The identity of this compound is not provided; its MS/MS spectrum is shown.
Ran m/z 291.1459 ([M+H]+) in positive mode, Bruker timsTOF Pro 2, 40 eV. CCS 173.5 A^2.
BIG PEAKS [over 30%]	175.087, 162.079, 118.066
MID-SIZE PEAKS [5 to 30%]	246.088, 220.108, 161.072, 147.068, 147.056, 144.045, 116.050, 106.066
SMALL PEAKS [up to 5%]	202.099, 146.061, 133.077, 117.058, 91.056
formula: C14H18N4O3
name: 3-ethyl-1-{2-[(2-methyl-1-oxo-2,3-dihydro-1H-isoindol-4-yl)amino]acetyl}urea
smiles: c12c(NCC(=O)NC(=O)NCC)cccc1C(=O)N(C)C2
